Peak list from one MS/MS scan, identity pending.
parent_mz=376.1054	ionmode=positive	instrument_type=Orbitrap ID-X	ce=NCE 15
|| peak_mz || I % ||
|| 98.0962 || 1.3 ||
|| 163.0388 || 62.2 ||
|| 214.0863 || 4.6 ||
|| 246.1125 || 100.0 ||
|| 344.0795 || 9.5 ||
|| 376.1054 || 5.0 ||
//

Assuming [M+H]+, subtracting the adduct gives 376.1054 - 1.0073 = 375.0981 Da for the neutral.
63 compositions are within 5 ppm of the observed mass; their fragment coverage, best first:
C16H14FN5O5 +0.6 ppm, 100%
C17H18N3O5P -0.8 ppm, 100%
C14H16F3N5O2S +1.2 ppm, 100%
C18H18ClN3O4 -1.2 ppm, 100%
C13H15F2N5O6 -2.4 ppm, 100%
Fragment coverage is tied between C18H18ClN3O4 and C16H14FN5O5; the assignment is C18H18ClN3O4 (-1.2 ppm, RDBE 11).
Subformula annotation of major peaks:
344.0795 C17H15ClN3O3+, loss of methanol (CH4O)
246.1125 C14H16NO3+, loss of C4H3ClN2O
214.0863 C13H12NO2+, loss of C5H7ClN2O2
163.0388 C9H7O3+, loss of C9H12ClN3O
Formula C18H18ClN3O4 - structure COC(=O)c1ccccc1C(=O)N1CCCC(Oc2ncc(Cl)cn2)C1.
